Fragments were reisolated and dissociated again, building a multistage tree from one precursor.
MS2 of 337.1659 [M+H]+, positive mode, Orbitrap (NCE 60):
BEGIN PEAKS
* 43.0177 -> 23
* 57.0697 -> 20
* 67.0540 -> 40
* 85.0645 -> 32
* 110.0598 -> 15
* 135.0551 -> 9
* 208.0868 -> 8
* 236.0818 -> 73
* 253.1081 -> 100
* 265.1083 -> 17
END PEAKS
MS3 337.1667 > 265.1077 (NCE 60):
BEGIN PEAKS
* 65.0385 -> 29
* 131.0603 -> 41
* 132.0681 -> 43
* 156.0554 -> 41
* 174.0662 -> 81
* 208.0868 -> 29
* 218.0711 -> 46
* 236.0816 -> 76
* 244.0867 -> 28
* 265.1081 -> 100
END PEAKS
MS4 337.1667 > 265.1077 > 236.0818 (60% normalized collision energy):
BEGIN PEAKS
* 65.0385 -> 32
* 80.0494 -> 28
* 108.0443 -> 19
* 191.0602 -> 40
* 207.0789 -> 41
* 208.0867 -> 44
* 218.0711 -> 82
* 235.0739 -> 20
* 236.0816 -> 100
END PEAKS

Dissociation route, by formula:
C19H21N4O2+ -(C4H8O)-> C15H13N4O+ -(CH3N)-> C14H10N3O+
Formula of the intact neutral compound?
C19H20N4O2
Best-matching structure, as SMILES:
Oc1cccc(Nc2nc(NCC3CCCO3)c3ccccc3n2)c1
What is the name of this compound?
GNF-Pf-2034
